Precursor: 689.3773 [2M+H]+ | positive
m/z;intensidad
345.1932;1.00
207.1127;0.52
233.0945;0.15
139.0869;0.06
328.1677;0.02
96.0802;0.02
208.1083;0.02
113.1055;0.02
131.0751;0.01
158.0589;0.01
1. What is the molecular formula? C18H24N4O3
2. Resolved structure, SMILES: COC(=O)c1ccc(CNC(=O)NCC23CC(CN2)C3)nc1C1CC1
3. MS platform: Bruker timsTOF Pro 2
4. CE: 40 eV
5. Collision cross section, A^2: 257.8
